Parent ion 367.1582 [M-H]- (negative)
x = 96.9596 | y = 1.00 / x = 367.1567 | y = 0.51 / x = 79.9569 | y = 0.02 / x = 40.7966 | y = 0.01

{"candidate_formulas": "C19H28O5S (-0.7 ppm), C11H23F2N8O2P (+1.4 ppm), C12H25FN6O4S (+3.5 ppm); 35 CHNOPSFCl formulas within 5 ppm", "formula": "C19H28O5S", "diagnostic_ions": "96.9596 = hydrogen sulfate", "class": "Steroids and steroid derivatives / Sulfated steroids", "smiles": "CC12CCC3C(CC=C4CC(OS(=O)(=O)O)CCC43C)C1CCC2=O", "name": "Prasterone sulfate", "main_genus": "Homo", "instrument": "Orbitrap ID-X", "collision_energy": "stepped or merged NCE 20/45/60"}
